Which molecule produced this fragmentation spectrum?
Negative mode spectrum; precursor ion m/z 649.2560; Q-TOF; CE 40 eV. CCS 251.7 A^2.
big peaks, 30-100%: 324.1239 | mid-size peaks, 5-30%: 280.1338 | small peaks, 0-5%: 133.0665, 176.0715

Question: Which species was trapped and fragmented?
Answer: [2M-H]-
Question: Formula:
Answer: C19H19NO4
Question: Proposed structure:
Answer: O=C(O)c1ccc(CCNC(=O)C2CCOc3ccccc32)cc1
